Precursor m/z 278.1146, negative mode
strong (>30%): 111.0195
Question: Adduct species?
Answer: [M-H]-
Question: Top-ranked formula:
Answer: C13H17N3O4
Question: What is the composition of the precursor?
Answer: C13H16N3O4-
Question: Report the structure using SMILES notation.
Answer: O=C(CCn1[nH]c(=O)ccc1=O)N1CCC2CC2(O)C1
Question: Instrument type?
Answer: Orbitrap ID-X
Question: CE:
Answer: NCE 30
